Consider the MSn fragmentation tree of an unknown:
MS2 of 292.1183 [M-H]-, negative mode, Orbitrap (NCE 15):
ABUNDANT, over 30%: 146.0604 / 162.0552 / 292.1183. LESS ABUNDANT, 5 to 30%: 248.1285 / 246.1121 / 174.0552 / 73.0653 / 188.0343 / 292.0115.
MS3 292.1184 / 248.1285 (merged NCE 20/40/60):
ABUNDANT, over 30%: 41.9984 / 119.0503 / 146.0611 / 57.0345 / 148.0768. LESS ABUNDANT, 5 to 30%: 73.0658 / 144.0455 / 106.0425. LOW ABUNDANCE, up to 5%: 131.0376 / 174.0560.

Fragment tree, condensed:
C15H18NO5-, minus CO2 gives C14H18NO3-
1. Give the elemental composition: C15H19NO5
2. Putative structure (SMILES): CC(C)(C)OC(=O)N1CCc2cc(O)ccc2C1C(=O)O
